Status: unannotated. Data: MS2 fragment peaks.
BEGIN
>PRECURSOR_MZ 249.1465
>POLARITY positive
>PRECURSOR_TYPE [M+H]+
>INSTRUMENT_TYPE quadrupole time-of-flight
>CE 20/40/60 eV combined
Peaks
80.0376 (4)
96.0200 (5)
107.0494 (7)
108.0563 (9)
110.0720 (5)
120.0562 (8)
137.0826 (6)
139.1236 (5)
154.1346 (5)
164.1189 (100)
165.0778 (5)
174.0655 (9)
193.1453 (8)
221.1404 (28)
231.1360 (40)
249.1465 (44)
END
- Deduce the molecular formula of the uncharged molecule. C11H16N6O
- Functional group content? amide, pyrazole
- Inferred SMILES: CC(C)(C)Cc1cc(NC(=O)c2c[nH]nn2)[nH]n1
- Can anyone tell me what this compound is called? N-[3-(2,2-dimethylpropyl)-1H-pyrazol-5-yl]-1H-1,2,3-triazole-4-carboxamide
